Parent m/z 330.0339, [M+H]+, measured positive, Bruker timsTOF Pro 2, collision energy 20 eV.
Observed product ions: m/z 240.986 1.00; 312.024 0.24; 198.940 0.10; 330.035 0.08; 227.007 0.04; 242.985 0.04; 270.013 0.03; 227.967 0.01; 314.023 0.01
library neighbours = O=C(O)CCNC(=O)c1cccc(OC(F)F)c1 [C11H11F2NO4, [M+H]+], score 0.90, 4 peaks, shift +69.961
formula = C13H16BrNO4
fragments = 312.024 C13H15BrNO3+; 240.986 C10H10BrO2+; 198.940 C7H4BrO2+
neutral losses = H2O (water) to 312.024
smiles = CC(C)Oc1cc(Br)cc(C(=O)NCCC(=O)O)c1
name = 3-{[3-bromo-5-(propan-2-yloxy)phenyl]formamido}propanoic acid
